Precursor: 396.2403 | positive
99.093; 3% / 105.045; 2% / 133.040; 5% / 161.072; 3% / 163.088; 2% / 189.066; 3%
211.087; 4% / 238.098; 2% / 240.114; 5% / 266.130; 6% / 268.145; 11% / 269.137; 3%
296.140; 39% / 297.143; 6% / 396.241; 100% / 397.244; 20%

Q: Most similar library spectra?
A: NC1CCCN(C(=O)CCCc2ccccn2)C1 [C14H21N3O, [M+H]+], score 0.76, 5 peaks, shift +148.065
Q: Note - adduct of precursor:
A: [M+H]+
Q: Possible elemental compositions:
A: C16H35Cl2N7 (-0.2 ppm), C22H29N5O2 (+2.3 ppm), C14H34ClN9S (-4.1 ppm), C17H30ClN9 (+4.4 ppm), C22H34FNO2S (+9.1 ppm); 37 CHNOPSFCl formulas within 10 ppm
Q: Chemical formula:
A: C22H29N5O2
Q: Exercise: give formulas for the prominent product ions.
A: 296.140 C17H18N3O2+; 268.145 C16H18N3O+; 266.130 C16H16N3O+; 240.114 C14H14N3O+; 133.040 C7H5N2O+
Q: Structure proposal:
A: CN1CCN(Cc2cccc(NC(=O)c3cncc(N4CCOCC4)c3)c2)CC1
Q: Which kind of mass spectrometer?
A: Bruker timsTOF Pro 2
Q: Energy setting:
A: 20/40/60 eV combined
Q: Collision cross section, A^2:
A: 201.8
